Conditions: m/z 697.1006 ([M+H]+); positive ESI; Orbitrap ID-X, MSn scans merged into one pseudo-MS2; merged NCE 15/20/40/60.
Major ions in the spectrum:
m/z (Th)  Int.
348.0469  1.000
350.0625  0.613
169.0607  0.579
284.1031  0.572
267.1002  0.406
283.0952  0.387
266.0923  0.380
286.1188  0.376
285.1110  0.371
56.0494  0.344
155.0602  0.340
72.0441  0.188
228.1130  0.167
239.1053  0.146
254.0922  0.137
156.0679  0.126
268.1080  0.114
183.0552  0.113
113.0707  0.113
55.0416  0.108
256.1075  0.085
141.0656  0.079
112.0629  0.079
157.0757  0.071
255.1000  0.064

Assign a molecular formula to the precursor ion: C30H29N6O6S4+. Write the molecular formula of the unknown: C30H28N6O6S4. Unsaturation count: 20. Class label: Organoheterocyclic compounds / Indoles and derivatives. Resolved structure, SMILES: CN1C(=O)C23CC4(C56CC78SSC(CO)(C(=O)N7C5Nc5ccccc56)N(C)C8=O)c5ccccc5NC4N2C(=O)C1(CO)SS3. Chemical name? Chaetocin. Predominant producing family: Chaetomiaceae.
